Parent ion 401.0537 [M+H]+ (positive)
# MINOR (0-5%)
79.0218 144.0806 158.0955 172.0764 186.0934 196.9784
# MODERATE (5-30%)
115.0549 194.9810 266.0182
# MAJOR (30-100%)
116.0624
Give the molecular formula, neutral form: C16H21BrN2O3S
Assign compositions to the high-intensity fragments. 266.0182 C12H13BrNO+, 194.9810 C9H8Br+, 172.0764 C11H10NO+, 116.0624 C9H8+, 115.0549 C9H7+
Can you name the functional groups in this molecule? amide, sulfone, tertiary amine, benzene ring, aryl bromide
Enter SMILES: O=C(NCCN1CCS(=O)(=O)CC1)C1(c2ccccc2Br)CC1
Which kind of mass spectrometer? Bruker timsTOF Pro 2
Collision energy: 60 eV
CCS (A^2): 184.8
